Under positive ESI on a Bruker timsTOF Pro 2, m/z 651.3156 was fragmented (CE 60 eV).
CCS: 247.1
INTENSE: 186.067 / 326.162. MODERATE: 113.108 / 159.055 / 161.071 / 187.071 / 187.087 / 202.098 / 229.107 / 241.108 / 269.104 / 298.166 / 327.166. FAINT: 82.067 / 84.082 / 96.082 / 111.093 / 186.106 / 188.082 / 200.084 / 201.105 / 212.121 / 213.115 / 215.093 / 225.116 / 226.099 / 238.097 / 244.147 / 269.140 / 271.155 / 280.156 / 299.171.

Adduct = [2M+H]+
Neutral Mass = 325.1539
Formula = C17H19N5O2
Precursor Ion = C34H39N10O4+
Fragments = 326.162 C17H20N5O2+, 298.166 C16H20N5O+, 269.104 C14H13N4O2+, 241.108 C13H13N4O+, 229.107 C12H13N4O+, 187.087 C11H11N2O+, 186.067 C10H8N3O+, 113.108 C6H13N2+
Groups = amide; lactam; benzene ring; piperazine
Smiles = Cc1ccc(-n2cnnc2)c(C(=O)N2CCN(C3CC3)C(=O)C2)c1
